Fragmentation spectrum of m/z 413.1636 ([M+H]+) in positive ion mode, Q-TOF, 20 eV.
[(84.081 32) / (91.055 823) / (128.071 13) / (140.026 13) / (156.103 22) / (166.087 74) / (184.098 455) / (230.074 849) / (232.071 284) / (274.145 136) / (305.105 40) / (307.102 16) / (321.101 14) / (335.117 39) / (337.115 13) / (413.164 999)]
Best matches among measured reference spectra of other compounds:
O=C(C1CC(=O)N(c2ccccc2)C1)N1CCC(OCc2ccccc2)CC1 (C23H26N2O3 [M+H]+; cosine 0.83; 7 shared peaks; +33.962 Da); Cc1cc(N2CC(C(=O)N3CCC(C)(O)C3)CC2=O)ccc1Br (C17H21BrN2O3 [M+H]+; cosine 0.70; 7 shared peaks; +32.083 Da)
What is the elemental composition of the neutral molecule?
C23H25ClN2O3
Which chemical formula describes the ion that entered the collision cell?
C23H26ClN2O3+
Which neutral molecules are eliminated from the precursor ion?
C6H6 (benzene) to 335.117
Suggested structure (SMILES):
O=C(C1CC(=O)N(c2cccc(Cl)c2)C1)N1CCC(OCc2ccccc2)CC1
Identify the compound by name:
4-[4-(benzyloxy)piperidine-1-carbonyl]-1-(3-chlorophenyl)pyrrolidin-2-one
